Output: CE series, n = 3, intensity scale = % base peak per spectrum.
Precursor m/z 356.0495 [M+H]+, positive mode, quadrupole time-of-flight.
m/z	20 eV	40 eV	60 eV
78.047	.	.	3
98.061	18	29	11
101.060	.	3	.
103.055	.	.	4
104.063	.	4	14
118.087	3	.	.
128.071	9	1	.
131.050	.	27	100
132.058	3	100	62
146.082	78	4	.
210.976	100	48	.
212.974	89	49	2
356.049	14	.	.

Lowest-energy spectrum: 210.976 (C9H8BrO+) on top. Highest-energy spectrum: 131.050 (C9H7O+) on top.
Suggest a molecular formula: C15H18BrNO4
Structural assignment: c12c(Br)cccc1C(NC(=O)C1(O)CCOCC1)CCO2
What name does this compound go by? N-(8-bromo-3,4-dihydro-2H-1-benzopyran-4-yl)-4-hydroxyoxane-4-carboxamide
